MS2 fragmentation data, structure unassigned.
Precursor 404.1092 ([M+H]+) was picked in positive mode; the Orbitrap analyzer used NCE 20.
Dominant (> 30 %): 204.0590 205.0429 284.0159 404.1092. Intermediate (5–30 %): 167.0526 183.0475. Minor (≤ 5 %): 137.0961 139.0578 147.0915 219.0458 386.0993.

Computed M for [M+H]+: 404.1092 - 1.0073 = 403.1019
Of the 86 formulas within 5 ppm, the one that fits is C19H21N3O3S2 (-1.3 ppm, RDBE 11).
Consistent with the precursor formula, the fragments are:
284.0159 C10H10N3O3S2+, loss of C9H12
205.0429 C10H9N2OS+, loss of C9H13NO2S
204.0590 C10H10N3S+, loss of C9H12O3S
183.0475 C9H11O2S+, loss of C10H11N3OS
167.0526 C9H11OS+, loss of C10H11N3O2S
Product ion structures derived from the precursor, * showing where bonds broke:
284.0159 *S(=O)(=O)NCCn1nc(-c2cccs2)ccc1=O
205.0429 *CCn1nc(-c2cccs2)ccc1=O
183.0475 *S(=O)(=O)c1cc(C)c(C)cc1C
The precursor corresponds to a C19H21N3O3S2 species with structure Cc1cc(C)c(S(=O)(=O)NCCn2nc(-c3cccs3)ccc2=O)cc1C.
